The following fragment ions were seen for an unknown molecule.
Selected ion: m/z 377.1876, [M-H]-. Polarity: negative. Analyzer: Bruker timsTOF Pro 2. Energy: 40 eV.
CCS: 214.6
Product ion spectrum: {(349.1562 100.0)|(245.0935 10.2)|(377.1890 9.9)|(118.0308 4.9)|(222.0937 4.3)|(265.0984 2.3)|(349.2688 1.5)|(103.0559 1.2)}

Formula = C23H26N2O3
Smiles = O=C(Nc1ccc(C(=O)NC2CCOCC2)cc1)c1ccc(C2CCC2)cc1
Name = 4-cyclobutyl-N-{4-[(oxan-4-yl)carbamoyl]phenyl}benzamide
